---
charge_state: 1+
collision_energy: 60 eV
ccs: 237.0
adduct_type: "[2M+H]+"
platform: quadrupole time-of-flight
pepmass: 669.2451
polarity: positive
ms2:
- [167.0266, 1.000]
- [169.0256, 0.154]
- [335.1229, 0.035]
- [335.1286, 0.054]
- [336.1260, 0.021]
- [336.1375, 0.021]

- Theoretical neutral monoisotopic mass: 334.1197
- Candidate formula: C16H19ClN4O2
- Any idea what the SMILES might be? Cc1cc(Cl)c(C(=O)N2CCC(c3nc(=O)[nH][nH]3)CC2)cc1C
